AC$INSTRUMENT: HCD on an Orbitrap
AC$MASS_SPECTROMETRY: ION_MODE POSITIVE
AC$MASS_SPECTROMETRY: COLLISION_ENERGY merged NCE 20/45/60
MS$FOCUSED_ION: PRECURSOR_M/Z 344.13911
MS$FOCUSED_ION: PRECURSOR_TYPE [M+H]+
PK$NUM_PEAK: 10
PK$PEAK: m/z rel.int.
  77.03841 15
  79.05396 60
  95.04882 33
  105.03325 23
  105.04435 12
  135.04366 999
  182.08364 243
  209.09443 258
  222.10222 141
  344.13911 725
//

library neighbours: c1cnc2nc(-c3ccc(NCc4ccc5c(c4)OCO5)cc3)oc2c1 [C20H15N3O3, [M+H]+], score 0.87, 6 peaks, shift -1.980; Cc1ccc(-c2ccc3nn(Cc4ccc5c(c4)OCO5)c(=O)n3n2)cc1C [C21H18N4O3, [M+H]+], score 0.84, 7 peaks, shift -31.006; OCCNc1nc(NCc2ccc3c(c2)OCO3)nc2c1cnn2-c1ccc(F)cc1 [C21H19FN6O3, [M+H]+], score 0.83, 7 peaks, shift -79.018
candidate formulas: C21H17N3O2 (-0.7 ppm), C16H18ClN7 (+1.8 ppm), C16H20F3N3S (-3.4 ppm); 30 CHNOPSFCl formulas within 5 ppm
formula: C21H17N3O2
rdbe: 15
smiles: c1cc(NCc2ccc3c(c2)OCO3)cc(-c2nc3ccccc3[nH]2)c1
